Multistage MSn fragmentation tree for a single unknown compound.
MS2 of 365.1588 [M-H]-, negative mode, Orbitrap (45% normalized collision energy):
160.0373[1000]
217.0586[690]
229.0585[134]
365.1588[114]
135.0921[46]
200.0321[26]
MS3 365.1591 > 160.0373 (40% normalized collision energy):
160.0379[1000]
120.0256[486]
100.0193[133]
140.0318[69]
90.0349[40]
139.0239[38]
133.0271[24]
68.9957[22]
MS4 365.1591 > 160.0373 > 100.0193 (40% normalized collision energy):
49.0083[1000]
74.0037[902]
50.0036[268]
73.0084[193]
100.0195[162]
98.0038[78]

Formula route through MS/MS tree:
C18H20F3N4O- -(C11H15N3O)-> C7H5F3N- -(F3H3)-> C7H2N-
1. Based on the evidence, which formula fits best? C18H21F3N4O
2. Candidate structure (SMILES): Cn1nccc1C1CCCN(CC(=O)Nc2cccc(C(F)(F)F)c2)C1
